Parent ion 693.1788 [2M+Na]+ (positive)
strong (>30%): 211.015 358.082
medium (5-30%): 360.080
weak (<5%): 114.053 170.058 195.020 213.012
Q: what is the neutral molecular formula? C15H17N3O4S
Molecular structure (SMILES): COc1cccc(Cc2nnc(SCCN3CCOC3=O)o2)c1
MS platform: Bruker timsTOF Pro 2
Energy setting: 60 eV
Collision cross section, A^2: 244.7
